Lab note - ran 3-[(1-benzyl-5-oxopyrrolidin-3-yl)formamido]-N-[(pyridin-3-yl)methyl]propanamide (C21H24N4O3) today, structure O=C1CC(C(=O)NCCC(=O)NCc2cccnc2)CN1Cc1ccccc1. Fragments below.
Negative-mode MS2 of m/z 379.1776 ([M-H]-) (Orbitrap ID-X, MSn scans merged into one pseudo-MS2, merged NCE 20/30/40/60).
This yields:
41.9982 = 77;
70.0295 = 32;
98.0245 = 100;
149.0716 = 16;
161.0715 = 33;
217.0975 = 35;
260.1030 = 25;
379.1761 = 51
